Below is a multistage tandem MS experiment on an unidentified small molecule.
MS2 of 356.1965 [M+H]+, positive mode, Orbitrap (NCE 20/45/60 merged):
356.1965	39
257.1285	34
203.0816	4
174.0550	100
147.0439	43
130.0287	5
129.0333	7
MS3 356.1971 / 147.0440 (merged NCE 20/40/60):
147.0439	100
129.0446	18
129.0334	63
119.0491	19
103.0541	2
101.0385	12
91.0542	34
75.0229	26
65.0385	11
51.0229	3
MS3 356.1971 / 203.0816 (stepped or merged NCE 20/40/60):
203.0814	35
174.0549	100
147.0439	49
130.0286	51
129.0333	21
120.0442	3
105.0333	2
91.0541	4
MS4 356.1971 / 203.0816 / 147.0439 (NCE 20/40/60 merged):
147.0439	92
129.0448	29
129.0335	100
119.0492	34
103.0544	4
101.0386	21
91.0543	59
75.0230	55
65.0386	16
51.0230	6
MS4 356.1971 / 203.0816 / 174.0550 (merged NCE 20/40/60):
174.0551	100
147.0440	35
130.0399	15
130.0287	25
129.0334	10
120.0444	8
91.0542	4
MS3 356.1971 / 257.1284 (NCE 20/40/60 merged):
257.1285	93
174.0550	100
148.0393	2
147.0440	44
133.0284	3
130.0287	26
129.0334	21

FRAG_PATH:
C20H26N3O3+, minus C9H15NO gives C11H11N2O2+, minus C2H4N2 gives C9H7O2+
C20H26N3O3+, minus C9H15NO gives C11H11N2O2+, minus CH3N gives C10H8NO2+
C20H26N3O3+, minus C5H9NO gives C15H17N2O2+
{"formula": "C20H25N3O3", "smiles": "O=C1c2ccccc2C(=O)N1CCN1CCCC(N2CCCCC2=O)C1"}
